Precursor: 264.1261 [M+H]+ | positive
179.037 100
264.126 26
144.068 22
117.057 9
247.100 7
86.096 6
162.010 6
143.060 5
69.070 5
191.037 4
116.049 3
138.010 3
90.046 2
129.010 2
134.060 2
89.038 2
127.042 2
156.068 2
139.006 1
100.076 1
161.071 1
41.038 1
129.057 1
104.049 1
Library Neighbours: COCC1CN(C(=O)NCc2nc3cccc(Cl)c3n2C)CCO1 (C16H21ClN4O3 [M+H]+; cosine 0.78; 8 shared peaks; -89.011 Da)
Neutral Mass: 263.1189
Formula: C14H18ClN3
Neutral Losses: H3N (ammonia) to 247.100
Name: Didesethyl Chloroquine
Smiles: CC(CCCN)Nc1ccnc2cc(Cl)ccc12
Instrument: Orbitrap ID-X, MSn scans merged into one pseudo-MS2
Collision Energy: merged NCE 20/40/45/60
